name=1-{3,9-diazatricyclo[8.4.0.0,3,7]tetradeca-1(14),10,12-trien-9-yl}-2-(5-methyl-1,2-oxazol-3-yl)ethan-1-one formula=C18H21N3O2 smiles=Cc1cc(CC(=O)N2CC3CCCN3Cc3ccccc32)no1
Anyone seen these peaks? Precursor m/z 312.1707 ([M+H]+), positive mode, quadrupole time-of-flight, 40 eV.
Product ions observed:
over 30%: 189.139 [C12H17N2+]; 172.113 [C12H14N+]; 144.081 [C10H10N+]; 124.040 [C6H6NO2+]; 96.044 [C5H6NO+]; 82.065 [C5H8N+]. 5 to 30%: 188.130 [C12H16N2+]; 120.081 [C8H10N+].
CCS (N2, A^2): 166.6
